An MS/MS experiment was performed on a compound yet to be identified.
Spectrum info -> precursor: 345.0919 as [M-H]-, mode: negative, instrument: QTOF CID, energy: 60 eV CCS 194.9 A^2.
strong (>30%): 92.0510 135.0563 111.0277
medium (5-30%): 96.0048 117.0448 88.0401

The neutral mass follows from [M-H]- as 345.0919 + 1.0073 = 346.0992 Da.
Mass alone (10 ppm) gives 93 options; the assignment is C17H18N2O4S, error +1.3 ppm, RDBE 10.
Product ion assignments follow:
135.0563 C7H7N2O-, loss of C10H10O3S
117.0448 C7H5N2-, loss of C10H12O4S
111.0277 C6H7S-, loss of C11H10N2O4
96.0048 C5H4S-, loss of C12H13N2O4
92.0510 C6H6N-, loss of C11H11NO4S
88.0401 C3H6NO2-, loss of C14H11NO2S
Q: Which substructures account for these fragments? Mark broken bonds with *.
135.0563 *NC(=O)c1ccc(N*)cc1
111.0277 *c1cc(C)sc1C
92.0510 *Nc1ccc(*)cc1
88.0401 *NCCC(=O)O
Our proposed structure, Cc1cc(C(=O)Nc2ccc(C(=O)NCCC(=O)O)cc2)c(C)s1, matches the formula C17H18N2O4S.
